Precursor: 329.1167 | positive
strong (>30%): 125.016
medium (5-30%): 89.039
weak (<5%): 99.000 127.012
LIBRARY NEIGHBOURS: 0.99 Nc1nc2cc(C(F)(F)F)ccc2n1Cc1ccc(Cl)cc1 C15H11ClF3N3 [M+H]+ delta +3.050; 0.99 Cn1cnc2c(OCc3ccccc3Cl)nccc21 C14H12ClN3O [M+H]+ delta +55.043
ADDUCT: [M+H]+
CANDIDATE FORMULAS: C10H16F4N6S (+0.3 ppm), C17H17ClN4O (+1.0 ppm), C12H23ClFN2O3P (-7.5 ppm), C20H13FN4 (-9.1 ppm); 70 CHNOPSFCl formulas within 10 ppm
FORMULA: C17H17ClN4O
PRECURSOR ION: C17H18ClN4O+
RDBE: 11
SMILES: c1ccc(Cl)cc1CN(CC)Cc1nc(-c2ccccn2)no1
INSTRUMENT: Bruker timsTOF Pro 2
COLLISION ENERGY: 60 eV
CCS: 247.7
